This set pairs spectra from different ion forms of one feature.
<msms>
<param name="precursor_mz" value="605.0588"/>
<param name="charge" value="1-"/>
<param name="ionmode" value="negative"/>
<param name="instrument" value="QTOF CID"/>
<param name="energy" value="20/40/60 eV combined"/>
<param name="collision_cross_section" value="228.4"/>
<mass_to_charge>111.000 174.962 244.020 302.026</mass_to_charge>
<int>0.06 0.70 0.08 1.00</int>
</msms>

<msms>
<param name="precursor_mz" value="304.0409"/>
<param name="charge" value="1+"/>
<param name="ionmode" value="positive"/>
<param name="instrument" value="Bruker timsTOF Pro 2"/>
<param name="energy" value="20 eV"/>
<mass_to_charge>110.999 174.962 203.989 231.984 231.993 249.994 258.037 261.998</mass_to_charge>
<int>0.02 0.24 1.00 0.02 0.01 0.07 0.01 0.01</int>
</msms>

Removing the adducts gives 303.0330 from 605.0588 as [2M-H]-, 303.0336 from 304.0409 as [M+H]+.
formula: C12H14ClNO4S
fragments: from the [2M-H]- precursor, 302.026 C12H13ClNO4S-; 244.020 C10H11ClNO2S-; 174.962 C6H4ClO2S-; 111.000 C6H4Cl-
smiles: O=C(O)CN(CC1CC1)S(=O)(=O)c1cccc(Cl)c1
